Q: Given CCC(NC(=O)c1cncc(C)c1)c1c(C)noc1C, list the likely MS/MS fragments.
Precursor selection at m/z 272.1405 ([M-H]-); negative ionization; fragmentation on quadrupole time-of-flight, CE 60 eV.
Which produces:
82.030 ... 6.8 = C4H4NO-
92.050 ... 100.0 = C6H6N-
93.009 ... 7.8
96.048 ... 8.9
107.024 ... 18.0
108.032 ... 6.3
117.045 ... 8.3 = C7H5N2-
159.058 ... 12.5
177.066 ... 10.5
184.052 ... 7.1
186.068 ... 6.1
CCS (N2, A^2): 168.9
